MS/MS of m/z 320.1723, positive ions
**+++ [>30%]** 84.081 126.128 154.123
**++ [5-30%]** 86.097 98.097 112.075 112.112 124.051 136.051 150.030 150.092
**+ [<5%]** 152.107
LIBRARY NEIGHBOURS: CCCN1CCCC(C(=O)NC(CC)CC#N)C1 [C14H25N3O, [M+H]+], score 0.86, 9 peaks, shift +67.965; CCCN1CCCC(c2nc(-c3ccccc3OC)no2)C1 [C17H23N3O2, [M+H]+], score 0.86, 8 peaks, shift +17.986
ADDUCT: [M+H]+
NEUTRAL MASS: 319.1644
FORMULA: C15H21N5O3
DIAGNOSTIC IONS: 84.081 = tetrahydropyridinium (piperidine type)
SMILES: CCCN1CCCC(c2nc(-c3cn(C)c(=O)[nH]c3=O)no2)C1
INSTRUMENT: Bruker timsTOF Pro 2
COLLISION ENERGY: 40 eV
CCS: 178.0
